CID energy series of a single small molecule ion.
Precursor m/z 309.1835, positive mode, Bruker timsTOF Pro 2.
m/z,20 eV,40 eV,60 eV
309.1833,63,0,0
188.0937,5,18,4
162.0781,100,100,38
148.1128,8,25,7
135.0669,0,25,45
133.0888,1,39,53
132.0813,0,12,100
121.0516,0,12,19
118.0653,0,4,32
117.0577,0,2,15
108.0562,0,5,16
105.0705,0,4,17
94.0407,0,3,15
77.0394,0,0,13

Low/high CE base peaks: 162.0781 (C7H8N5+) / 132.0813 (C9H10N+).
ADDUCT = [M+H]+
FORMULA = C17H20N6
SMILES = c1cnc(N2CCN(c3cccc(C)c3C)CC2)c2nncn12
